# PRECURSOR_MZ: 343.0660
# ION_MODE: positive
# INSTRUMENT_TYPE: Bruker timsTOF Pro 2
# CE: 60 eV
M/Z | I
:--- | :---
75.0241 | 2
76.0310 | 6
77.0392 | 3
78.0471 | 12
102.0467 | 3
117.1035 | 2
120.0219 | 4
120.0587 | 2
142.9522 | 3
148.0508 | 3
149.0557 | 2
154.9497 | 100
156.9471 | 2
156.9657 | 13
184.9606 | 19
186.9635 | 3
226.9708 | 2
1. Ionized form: [M+H]+
2. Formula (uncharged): C14H19BrN2O3
3. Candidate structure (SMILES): CC(C)NC(=O)CNC(=O)CCOc1cccc(Br)c1
